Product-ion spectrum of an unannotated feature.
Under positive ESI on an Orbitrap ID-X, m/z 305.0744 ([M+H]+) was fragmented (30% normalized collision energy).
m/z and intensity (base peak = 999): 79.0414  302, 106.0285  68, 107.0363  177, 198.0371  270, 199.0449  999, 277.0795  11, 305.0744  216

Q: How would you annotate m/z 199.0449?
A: C12H9NS+
Q: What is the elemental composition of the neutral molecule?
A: C18H12N2OS
Q: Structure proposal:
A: O=C(c1ccncc1)N1c2ccccc2Sc2ccccc21
Q: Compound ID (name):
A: 10H-phenothiazin-10-yl(pyridin-4-yl)methanone
